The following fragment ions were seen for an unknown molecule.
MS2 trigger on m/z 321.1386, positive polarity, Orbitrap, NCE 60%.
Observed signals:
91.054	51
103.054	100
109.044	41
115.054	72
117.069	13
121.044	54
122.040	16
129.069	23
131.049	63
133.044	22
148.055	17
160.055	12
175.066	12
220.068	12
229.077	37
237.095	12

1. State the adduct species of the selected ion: [M+H]+
2. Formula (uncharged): C20H17FN2O
3. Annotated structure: Cc1noc2c1N=C(c1ccc(F)cc1)CC(c1ccccc1)C2
